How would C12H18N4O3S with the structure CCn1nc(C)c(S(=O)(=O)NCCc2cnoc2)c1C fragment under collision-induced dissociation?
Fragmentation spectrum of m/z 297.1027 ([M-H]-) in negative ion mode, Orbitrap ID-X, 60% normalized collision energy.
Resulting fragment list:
m/z 202.065; h 62; ion C7H12N3O2S-
m/z 183.011; h 2
m/z 174.034; h 56; ion C5H8N3O2S-
m/z 173.026; h 7
m/z 158.015; h 3; ion C5H6N2O2S-
m/z 123.092; h 4; ion C7H11N2-
m/z 109.064; h 5
m/z 95.061; h 14; ion C5H7N2-
m/z 93.960; h 3
m/z 79.981; h 8; ion H2NO2S-
m/z 78.973; h 45; ion HNO2S-
m/z 77.965; h 100; ion NO2S-
m/z 63.962; h 10; ion O2S-
m/z 61.970; h 3; ion NOS-
